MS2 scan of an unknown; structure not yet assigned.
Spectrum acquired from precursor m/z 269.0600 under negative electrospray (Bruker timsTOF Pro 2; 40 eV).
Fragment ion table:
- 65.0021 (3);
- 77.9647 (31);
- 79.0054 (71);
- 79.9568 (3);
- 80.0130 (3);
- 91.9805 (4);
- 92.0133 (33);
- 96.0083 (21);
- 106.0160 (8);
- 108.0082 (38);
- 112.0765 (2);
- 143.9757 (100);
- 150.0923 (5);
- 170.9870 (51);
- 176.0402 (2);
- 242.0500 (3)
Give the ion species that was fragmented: [M-H]-
What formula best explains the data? C11H14N2O4S
Resolved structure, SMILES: N#Cc1ccc(S(=O)(=O)NCC2(O)CCCC2)o1
